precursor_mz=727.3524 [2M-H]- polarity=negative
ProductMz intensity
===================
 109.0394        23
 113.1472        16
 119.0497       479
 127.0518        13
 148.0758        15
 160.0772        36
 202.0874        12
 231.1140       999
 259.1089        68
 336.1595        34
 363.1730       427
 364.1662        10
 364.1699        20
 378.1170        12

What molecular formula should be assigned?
C22H24N2O3
What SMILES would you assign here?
Cc1ccc(CN2C(=O)CCC2C(=O)N2CCc3cc(O)ccc3C2)cc1
Instrument:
Bruker timsTOF Pro 2
Energy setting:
60 eV
Collision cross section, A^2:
278.2
